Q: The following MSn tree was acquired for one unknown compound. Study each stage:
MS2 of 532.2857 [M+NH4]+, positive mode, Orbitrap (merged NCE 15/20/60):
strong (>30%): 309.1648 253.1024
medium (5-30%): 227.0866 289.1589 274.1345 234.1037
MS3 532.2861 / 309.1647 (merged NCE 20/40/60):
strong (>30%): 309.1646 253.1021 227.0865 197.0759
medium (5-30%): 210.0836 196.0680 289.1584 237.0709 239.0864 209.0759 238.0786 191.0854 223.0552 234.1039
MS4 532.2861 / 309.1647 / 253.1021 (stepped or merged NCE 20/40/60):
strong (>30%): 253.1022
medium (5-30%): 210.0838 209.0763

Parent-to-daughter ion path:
C33H39FNO4+, minus C12H17NO3 gives C21H22FO+, minus C4H8 gives C17H14FO+
Which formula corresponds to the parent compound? C33H35FO4. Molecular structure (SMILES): COc1ccc(F)c(-c2ccc(COc3cccc(C(CC(=O)O)C4CC4)c3)cc2C2=CCCC2(C)C)c1.
